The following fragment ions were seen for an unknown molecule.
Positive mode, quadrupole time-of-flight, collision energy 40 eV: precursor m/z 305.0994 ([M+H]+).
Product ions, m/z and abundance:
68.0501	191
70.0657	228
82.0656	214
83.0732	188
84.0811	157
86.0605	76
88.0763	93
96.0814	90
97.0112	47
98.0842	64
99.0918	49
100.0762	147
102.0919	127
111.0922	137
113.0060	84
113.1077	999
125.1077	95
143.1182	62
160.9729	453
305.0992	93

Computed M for [M+H]+: 305.0994 - 1.0073 = 304.0921
57 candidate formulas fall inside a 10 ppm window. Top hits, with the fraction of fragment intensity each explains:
C12H20N2O3S2 +1.9 ppm, 100%
C9H16ClF3N4O2 +2.4 ppm, 96%
C8H16F3N4O3P +3.0 ppm, 96%
C11H16N2O8 +4.8 ppm, 96%
C12H20N2O3S2 is favoured by the fragmentation data (+1.9 ppm; RDBE 4).
My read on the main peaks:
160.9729 C5H5O2S2+, loss of C7H16N2O
113.1077 C6H13N2+, loss of C6H8O3S2
111.0922 C6H11N2+, loss of C6H10O3S2
100.0762 C5H10NO+, loss of C7H11NO2S2
84.0811 C5H10N+, loss of C7H11NO3S2
83.0732 C5H9N+, loss of C7H12NO3S2
82.0656 C5H8N+, loss of C7H13NO3S2
70.0657 C4H8N+, loss of C8H13NO3S2
68.0501 C4H6N+, loss of C8H15NO3S2
Fragment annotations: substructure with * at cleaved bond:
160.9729 *S(=O)(=O)c1sccc1C
113.1077 *CN1CCCN(*)CC1
111.0922 *CN1CCCN(*)CC1
So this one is 2-{4-[(3-methylthiophen-2-yl)sulfonyl]-1,4-diazepan-1-yl}ethan-1-ol, C12H20N2O3S2, with SMILES Cc1ccsc1S(=O)(=O)N1CCCN(CCO)CC1.
